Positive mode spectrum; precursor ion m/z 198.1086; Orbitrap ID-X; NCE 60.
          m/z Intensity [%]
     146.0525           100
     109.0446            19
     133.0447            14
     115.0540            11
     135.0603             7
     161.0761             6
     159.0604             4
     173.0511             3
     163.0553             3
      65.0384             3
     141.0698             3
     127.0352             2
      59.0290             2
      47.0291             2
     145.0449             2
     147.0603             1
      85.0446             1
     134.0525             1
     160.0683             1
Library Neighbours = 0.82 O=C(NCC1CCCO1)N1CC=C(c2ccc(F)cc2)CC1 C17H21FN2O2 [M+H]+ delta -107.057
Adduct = [M+H]+
Formula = C11H13F2N
Precursor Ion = C11H14F2N+
Fragments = 161.0761 C11H10F+; 146.0525 C10H7F+; 109.0446 C7H6F+
Smiles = NCC(=CF)CCc1ccc(F)cc1
Name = Mofegiline
